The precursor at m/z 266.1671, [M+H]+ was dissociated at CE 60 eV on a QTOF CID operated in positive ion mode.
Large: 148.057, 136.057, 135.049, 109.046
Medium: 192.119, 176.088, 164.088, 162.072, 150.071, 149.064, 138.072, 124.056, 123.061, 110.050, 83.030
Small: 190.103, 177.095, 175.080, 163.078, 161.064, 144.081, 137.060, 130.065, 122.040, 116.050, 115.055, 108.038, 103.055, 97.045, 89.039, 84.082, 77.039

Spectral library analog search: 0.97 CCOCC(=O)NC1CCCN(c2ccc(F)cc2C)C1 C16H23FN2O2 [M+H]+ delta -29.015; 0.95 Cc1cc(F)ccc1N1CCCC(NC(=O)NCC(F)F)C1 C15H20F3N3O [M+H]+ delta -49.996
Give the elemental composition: C14H20FN3O
Exercise: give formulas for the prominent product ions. 162.072 C10H9FN+, 148.057 C9H7FN+, 136.057 C8H7FN+, 135.049 C8H6FN+, 109.046 C7H6F+
Present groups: aniline nitrogen; urea; benzene ring; piperidine; aryl fluoride
Give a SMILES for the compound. CNC(=O)NC1CCCN(c2ccc(F)cc2C)C1
